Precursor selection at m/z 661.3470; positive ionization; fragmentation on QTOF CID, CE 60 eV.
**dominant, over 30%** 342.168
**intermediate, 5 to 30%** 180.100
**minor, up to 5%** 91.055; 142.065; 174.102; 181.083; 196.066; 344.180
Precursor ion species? [2M+Na]+. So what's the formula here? C18H25NO4. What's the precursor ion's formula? C36H50N2NaO8+. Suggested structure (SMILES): Cc1ccccc1C(CC(=O)O)NC(=O)CCC1CCOCC1.
